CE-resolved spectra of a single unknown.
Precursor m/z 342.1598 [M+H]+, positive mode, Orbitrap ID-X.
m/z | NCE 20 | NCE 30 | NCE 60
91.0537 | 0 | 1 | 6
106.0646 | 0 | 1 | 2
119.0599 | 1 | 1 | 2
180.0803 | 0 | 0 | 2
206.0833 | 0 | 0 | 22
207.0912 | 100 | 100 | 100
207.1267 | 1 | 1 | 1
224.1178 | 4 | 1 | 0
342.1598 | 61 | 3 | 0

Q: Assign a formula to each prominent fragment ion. 207.0912 C14H11N2+; 206.0833 C14H10N2+. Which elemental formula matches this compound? C22H19N3O. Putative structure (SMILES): O=C(Cc1ccccc1)NC(c1ccccc1)c1nc2ccccc2[nH]1.
